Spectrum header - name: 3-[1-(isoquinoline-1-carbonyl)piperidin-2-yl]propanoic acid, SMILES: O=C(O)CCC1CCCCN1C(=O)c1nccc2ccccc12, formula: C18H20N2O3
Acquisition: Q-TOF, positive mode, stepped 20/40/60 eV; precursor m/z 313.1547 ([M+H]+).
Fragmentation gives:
> 101.0391 5
> 128.0501 100 C9H6N+
> 146.0609 3 C9H8NO+
> 155.0612 3 C10H7N2+
> 156.0454 19 C10H6NO+
> 295.1451 5 C18H19N2O2+
> 313.1554 42 C18H21N2O3+
